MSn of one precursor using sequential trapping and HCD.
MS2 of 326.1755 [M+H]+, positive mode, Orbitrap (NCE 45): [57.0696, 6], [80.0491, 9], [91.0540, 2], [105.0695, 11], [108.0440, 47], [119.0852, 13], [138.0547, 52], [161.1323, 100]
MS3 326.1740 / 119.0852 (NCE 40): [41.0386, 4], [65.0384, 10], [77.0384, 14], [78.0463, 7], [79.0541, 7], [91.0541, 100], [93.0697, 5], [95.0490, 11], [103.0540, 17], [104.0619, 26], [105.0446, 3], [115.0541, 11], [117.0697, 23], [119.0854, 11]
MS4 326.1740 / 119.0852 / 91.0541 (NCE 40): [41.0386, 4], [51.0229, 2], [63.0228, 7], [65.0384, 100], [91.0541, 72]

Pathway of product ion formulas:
C20H24NO3+, minus C11H13NO3 gives C9H11+, minus C2H4 gives C7H7+
What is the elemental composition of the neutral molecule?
C20H23NO3
Which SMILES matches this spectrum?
C(C)(C)Cc1ccc(C(C)C(=O)Nc2ccc3c(c2)OCO3)cc1
